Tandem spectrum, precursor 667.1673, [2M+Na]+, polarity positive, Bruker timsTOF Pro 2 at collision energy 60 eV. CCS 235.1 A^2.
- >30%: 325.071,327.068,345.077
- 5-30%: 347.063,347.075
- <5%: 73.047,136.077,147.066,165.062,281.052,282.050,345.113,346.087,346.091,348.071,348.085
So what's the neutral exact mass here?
322.0884
Molecular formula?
C16H16ClFN2O2
Structure, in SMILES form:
O=C(c1ccc(Cl)c2cccnc12)N1CCCC(F)(CO)C1
